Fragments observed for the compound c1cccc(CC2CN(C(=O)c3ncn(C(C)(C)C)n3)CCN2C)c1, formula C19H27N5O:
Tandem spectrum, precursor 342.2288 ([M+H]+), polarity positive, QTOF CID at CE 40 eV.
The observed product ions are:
96.020	7
117.070	16
153.078	100
194.104	12
217.134	7
243.124	8
255.124	13
286.166	13
Collision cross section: 189.9
